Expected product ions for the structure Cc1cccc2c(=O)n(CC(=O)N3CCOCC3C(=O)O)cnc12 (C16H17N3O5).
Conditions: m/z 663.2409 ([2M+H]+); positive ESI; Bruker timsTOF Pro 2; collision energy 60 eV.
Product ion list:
86.060 2 C4H8NO+
161.072 15 C9H9N2O+
173.071 10 C10H9N2O+
201.066 21 C11H9N2O2+
219.076 31
332.124 100 C16H18N3O5+
